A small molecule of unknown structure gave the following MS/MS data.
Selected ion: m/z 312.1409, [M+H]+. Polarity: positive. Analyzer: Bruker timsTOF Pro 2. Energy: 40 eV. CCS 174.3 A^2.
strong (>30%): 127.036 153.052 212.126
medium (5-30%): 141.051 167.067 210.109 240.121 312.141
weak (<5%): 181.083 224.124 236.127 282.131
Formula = C16H19F2NO3
Smiles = O=C(N1CCC(Cc2cc(F)ccc2F)CC1)C1(O)COC1
Name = 3-{4-[(2,5-difluorophenyl)methyl]piperidine-1-carbonyl}oxetan-3-ol
